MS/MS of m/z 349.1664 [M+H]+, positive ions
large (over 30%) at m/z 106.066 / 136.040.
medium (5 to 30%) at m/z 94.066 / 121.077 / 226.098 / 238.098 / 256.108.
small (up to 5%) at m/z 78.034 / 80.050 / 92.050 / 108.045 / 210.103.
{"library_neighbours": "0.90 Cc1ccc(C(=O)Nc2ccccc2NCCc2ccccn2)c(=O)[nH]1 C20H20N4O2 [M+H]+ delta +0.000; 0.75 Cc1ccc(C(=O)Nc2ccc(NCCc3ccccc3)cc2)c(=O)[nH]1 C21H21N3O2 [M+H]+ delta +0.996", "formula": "C20H20N4O2", "rdbe": "13", "groups": "amide, aniline nitrogen, benzene ring, pyridine", "smiles": "Cc1cc(=O)c(C(=O)Nc2ccccc2NCCc2ccccn2)c[nH]1", "name": "6-methyl-4-oxo-N-(2-{[2-(pyridin-2-yl)ethyl]amino}phenyl)-1,4-dihydropyridine-3-carboxamide", "instrument": "Bruker timsTOF Pro 2", "collision_energy": "40 eV", "ccs": "184.3"}
